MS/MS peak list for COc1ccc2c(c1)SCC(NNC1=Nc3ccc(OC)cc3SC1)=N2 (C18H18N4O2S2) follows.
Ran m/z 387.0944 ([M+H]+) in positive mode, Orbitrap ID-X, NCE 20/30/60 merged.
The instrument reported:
|mass|Height [%]|Annotation|
|:-:|:-:|:-:|
|151.0085|15||
|165.0243|8|C8H7NOS+|
|166.0321|67|C8H8NOS+|
|178.0194|13|C8H6N2OS+|
|193.0430|100|C9H9N2OS+|
|232.0538|10|C11H10N3OS+|
|233.0617|45||
|387.0946|42|C18H19N4O2S2+|
